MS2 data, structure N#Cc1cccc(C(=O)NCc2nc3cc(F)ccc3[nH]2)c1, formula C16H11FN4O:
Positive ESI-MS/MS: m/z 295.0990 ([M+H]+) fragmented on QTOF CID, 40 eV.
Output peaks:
peak_mz;Intensity;Annotation
95.0300;22;
102.0343;180;C7H4N+
122.0409;84;
130.0293;314;C8H4NO+
130.0414;41;
149.0516;1000;C8H6FN2+
Collision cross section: 175.6
